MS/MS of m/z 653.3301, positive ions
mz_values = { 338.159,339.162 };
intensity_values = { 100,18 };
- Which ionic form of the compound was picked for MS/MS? [2M+Na]+
- From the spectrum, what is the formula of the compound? C16H21N5O2
- Anyone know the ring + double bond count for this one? 9
- Instrument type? Bruker timsTOF Pro 2
- Which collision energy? 20/40/60 eV combined
- CCS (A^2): 236.1
